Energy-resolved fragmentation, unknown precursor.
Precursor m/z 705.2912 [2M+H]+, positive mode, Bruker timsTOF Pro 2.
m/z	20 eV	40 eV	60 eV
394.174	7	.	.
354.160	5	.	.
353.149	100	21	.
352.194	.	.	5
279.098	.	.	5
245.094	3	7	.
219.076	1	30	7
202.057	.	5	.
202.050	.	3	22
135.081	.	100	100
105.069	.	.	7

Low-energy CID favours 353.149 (C20H21N2O4+), whereas high-energy CID favours 135.081 (C9H11O+).
{"fragments": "353.149 C20H21N2O4+; 219.076 C11H11N2O3+; 202.050 C11H8NO3+; 135.081 C9H11O+", "formula": "C20H20N2O4", "smiles": "COc1ccccc1C(C)NC(=O)c1cccc(N2C(=O)CCC2=O)c1"}
